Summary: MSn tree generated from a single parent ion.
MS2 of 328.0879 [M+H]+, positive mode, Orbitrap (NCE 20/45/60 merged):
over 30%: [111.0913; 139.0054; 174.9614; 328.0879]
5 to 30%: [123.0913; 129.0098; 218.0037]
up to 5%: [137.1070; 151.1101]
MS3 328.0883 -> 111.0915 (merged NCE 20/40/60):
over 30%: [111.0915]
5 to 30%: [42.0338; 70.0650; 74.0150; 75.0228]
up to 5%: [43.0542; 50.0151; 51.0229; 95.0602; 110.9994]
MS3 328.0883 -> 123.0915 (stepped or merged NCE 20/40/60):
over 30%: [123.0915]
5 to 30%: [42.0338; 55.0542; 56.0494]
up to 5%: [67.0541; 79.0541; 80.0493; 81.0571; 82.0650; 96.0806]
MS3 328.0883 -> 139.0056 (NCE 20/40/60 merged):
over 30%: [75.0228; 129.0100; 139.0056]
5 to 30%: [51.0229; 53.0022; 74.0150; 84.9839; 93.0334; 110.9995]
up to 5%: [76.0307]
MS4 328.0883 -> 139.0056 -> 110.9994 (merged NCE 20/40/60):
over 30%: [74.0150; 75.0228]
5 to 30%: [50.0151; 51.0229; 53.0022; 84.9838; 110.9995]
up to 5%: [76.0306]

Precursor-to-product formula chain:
C14H19ClN3O2S+ -(C8H8ClNO2S)-> C6H11N2+
C14H19ClN3O2S+ -(C7H8ClNO2S)-> C7H11N2+
Question: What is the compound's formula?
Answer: C14H18ClN3O2S
Question: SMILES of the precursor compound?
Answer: Clc1ccc(S(=O)(=O)NCCn2nc(C)c(C)c2C)cc1
Question: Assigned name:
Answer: [(4-chlorophenyl)sulfonyl][2-(3,4,5-trimethylpyrazolyl)ethyl]amine
